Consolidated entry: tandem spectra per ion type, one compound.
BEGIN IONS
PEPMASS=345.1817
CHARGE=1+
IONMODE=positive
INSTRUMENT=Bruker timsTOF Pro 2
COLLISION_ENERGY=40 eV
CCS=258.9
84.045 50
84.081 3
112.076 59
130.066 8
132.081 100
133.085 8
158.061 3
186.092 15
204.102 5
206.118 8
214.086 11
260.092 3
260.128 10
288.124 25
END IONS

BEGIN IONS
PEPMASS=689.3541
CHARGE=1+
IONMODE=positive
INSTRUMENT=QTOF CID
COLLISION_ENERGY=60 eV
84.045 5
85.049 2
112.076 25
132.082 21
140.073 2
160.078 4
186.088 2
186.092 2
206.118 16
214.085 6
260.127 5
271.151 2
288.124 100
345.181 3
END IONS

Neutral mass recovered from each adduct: 344.1744 from 345.1817 as [M+H]+, 344.1734 from 689.3541 as [2M+H]+.
Formula: C19H24N2O4
Fragments: from the [2M+H]+ precursor, 288.124 C16H18NO4+; 214.085 C13H12NO2+; 206.118 C12H16NO2+; 132.082 C9H10N+; 112.076 C6H10NO+
Smiles: O=C(C1CC(=O)N(CC)C1)N1CCC(C(=O)OCC)c2ccccc21
